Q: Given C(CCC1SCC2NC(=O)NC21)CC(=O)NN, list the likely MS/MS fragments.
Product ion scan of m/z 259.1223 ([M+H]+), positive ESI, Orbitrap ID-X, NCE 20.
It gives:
Intense (> 30 %): [227.0853 [C10H15N2O2S+], 259.1228 [C10H19N4O2S+]]
Moderate (5–30 %): [241.1123 [C10H17N4OS+]]
Faint (≤ 5 %): [224.0856 [C10H14N3OS+]]
